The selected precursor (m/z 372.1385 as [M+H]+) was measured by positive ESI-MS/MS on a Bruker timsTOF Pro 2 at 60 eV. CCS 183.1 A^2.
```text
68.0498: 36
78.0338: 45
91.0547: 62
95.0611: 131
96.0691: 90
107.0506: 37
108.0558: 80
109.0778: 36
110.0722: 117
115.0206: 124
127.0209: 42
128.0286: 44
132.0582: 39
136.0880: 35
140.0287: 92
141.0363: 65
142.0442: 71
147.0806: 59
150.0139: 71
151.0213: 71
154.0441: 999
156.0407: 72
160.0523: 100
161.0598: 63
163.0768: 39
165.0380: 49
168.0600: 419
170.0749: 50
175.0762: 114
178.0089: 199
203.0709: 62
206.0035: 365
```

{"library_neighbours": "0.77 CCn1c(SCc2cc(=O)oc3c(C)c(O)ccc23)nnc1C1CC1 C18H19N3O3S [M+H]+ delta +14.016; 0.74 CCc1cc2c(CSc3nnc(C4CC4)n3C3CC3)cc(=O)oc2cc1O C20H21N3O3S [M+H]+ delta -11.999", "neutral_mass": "371.1304", "candidate_formulas": "C19H21N3O3S (+2.3 ppm), C13H23F2N3O5S (-3.8 ppm), C14H25ClF2N3O2P (-7.7 ppm); 94 CHNOPSFCl formulas within 10 ppm", "formula": "C19H21N3O3S", "groups": "phenol; thioether; benzene ring", "smiles": "CCc1cc2c(CSc3nnc(C4CC4)n3CC)cc(=O)oc2cc1O"}
